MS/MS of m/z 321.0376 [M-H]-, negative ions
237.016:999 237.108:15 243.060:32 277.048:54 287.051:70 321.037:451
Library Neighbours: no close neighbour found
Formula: C14H14N2O3S2
Smiles: O=C1OCCC1Sc1nc2sc3c(c2c(=O)[nH]1)CCCC3
Name: 5-[(2-oxooxolan-3-yl)sulfanyl]-8-thia-4,6-diazatricyclo[7.4.0.0,2,7]trideca-1(9),2(7),5-trien-3-one
Instrument: Bruker timsTOF Pro 2
Collision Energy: 20 eV
Ccs: 174.8
